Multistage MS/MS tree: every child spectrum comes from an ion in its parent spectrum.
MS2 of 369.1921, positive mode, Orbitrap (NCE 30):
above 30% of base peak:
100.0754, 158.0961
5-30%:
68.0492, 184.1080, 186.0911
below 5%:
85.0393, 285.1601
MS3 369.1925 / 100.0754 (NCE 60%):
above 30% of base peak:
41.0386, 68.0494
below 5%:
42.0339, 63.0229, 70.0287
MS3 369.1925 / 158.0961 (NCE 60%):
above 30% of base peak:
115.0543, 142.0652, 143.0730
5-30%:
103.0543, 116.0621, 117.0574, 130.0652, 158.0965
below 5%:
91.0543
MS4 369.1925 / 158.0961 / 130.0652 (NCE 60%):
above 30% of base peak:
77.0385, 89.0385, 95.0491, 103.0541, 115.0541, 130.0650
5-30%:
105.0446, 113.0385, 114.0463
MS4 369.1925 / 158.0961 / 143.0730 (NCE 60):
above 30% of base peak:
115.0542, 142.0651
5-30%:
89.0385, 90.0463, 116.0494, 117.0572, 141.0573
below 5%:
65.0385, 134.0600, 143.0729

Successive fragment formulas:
C20H25N4O3+, minus C15H15N3O2 gives C5H10NO+
C20H25N4O3+, minus C9H13N3O3 gives C11H12N+, minus C2H4 gives C9H8N+
C20H25N4O3+, minus C9H13N3O3 gives C11H12N+, minus CH3 gives C10H9N+
- Precursor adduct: [M+H]+
- What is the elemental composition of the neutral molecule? C20H24N4O3
- Structure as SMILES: CCc1cccc2c(CC(=O)N3CC(OC)CC3c3nnc(C)o3)c[nH]c12
